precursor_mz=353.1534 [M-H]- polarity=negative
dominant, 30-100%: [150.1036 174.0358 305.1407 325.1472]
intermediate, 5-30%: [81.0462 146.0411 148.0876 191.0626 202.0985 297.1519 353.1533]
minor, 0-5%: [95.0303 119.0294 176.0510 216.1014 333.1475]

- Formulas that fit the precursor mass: C18H19FN6O (+0.7 ppm), C19H28Cl2N2 (-6.4 ppm), C20H22N2O4 (+7.7 ppm), C16H26F3O3P (+9.9 ppm); 63 CHNOPSFCl formulas within 10 ppm
- What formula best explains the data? C18H19FN6O
- SMILES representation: O=C(c1cn(Cc2cccc(F)c2)nn1)N1CCCC(c2ccn[nH]2)C1
- Instrument: Bruker timsTOF Pro 2
- Collision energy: stepped 20/40/60 eV
- Collision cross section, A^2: 181.2
